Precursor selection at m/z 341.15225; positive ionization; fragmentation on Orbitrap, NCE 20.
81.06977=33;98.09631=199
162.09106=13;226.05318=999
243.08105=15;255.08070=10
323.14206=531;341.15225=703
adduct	[M+H]+
formula	C16H24N2O4S
fragments	323.14206 C16H23N2O3S+; 226.05318 C10H12NO3S+; 98.09631 C6H12N+
neutral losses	H2O (water) to 323.14206
smiles	CC(C)NS(=O)(=O)c1ccc(C(=O)N2CCC(C)C(O)C2)cc1
